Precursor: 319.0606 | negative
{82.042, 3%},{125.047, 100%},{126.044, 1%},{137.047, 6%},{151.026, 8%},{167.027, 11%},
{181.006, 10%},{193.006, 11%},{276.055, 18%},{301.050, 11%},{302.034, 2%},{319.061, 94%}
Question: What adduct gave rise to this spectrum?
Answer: [M-H]-
Question: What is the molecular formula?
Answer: C14H13ClN4O3
Question: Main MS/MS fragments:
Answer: 301.050 C14H10ClN4O2-, 276.055 C13H11ClN3O2-, 125.047 C4H5N4O-
Question: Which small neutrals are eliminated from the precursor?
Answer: H2O (water) to 301.050; CHNO (isocyanic acid) to 276.055
Question: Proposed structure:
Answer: NC(=O)c1[nH]ncc1NC(=O)C1COc2ccc(Cl)cc2C1
Question: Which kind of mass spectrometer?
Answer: Bruker timsTOF Pro 2
Question: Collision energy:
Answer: 20 eV
Question: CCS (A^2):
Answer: 173.6
